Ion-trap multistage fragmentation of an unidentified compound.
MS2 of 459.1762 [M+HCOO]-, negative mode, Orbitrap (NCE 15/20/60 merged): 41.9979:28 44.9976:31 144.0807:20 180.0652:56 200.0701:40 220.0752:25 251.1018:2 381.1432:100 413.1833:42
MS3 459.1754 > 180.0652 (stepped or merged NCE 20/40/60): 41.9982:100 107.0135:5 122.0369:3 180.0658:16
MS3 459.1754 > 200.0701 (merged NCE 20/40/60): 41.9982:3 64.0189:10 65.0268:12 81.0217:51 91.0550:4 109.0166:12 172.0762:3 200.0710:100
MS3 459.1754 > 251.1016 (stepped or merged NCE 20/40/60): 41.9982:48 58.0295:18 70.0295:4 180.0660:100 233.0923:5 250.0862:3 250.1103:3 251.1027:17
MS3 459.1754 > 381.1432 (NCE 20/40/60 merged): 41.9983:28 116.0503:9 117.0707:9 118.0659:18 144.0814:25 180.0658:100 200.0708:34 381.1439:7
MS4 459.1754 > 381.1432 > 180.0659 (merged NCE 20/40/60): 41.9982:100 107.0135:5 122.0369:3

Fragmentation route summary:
C23H27N2O8- -(C14H17NO5)-> C9H10NO3-
formula: C22H26N2O6
smiles: COC(=O)C(Cc1ccccc1)NC(=O)CCNC(=O)c1ccc(OC)c(OC)c1
